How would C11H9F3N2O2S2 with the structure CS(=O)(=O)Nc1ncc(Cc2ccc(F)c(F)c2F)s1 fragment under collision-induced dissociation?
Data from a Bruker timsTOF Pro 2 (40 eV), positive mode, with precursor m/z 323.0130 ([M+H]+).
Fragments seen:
113.017 200
145.027 57
165.038 253
166.046 161
169.026 76
183.008 115
184.037 999
198.019 35
200.998 318
202.006 200
211.048 90
223.014 40
224.021 30
225.030 208
243.020 329
244.028 518
